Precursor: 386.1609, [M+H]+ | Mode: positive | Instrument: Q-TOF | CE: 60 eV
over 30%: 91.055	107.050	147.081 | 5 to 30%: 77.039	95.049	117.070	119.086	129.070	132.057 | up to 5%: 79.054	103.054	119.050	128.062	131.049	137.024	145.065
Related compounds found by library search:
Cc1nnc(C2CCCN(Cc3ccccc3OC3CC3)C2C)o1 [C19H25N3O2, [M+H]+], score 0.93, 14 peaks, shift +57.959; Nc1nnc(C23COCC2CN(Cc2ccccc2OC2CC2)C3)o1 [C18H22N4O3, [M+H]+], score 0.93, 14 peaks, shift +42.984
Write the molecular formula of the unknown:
C21H23NO6
Fragment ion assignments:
147.081 C10H11O+; 132.057 C9H8O+; 119.086 C9H11+; 107.050 C7H7O+; 91.055 C7H7+
Any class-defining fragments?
91.055 = benzyl/tropylium, 77.039 = phenyl
Detected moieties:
carboxylic acid; amide; benzene ring
Suggested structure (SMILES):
OC(=O)COc1ccc(C(=O)NC2CCCOc3ccccc32)cc1OCC
